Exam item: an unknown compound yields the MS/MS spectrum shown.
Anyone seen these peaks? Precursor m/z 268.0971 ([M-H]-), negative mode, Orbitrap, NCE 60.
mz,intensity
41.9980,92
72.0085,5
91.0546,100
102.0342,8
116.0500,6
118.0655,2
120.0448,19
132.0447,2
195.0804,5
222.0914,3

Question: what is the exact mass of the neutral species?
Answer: 269.1052
Question: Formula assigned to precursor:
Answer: C16H14NO3-
Question: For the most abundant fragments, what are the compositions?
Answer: 120.0448 C7H6NO-, 91.0546 C7H7-, 41.9980 CNO-
Question: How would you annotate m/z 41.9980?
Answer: CNO-
Question: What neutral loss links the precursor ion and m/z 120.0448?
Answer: C9H8O2
Question: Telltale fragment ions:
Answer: 41.9980 = cyanate
Question: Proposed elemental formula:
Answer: C16H15NO3
Question: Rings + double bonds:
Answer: 10
Question: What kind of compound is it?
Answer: Carboxylic acids and derivatives
Question: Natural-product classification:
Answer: Amino acids and Peptides; Small peptides
Question: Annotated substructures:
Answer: carboxylic acid, amide, benzene ring
Question: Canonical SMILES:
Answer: O=C(NC(Cc1ccccc1)C(=O)O)c1ccccc1
Question: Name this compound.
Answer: N-Benzoyl-l-phenylalanine
Question: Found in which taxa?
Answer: Penicillium brevicompactum
